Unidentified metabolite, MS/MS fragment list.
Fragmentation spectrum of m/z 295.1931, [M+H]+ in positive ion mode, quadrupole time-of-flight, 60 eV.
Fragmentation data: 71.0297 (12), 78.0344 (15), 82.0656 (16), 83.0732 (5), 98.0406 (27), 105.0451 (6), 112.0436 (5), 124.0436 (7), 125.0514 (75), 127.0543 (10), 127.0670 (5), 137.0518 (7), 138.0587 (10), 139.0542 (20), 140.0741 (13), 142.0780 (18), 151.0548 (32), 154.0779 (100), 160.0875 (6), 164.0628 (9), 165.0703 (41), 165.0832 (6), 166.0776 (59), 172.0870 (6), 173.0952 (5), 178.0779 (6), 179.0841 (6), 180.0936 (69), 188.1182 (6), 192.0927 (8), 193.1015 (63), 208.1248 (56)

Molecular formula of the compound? C15H23FN4O. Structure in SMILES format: CCc1ncnc(N2CCCC2CN2CCOCC2)c1F.
